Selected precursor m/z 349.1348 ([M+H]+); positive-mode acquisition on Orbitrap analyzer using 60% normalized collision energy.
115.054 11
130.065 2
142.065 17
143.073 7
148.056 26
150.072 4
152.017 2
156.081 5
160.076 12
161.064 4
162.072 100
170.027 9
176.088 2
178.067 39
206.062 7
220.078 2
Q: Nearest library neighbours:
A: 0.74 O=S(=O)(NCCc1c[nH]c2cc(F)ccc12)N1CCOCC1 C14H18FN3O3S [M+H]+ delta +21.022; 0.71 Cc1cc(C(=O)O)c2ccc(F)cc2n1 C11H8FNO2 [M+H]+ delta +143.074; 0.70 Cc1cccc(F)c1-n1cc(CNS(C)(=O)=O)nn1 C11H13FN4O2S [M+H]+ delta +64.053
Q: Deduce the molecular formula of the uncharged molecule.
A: C21H17FN2O2
Q: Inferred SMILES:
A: Cc1c(Cc2ccc3ccccc3n2)c2cc(F)ccc2n1CC(=O)O
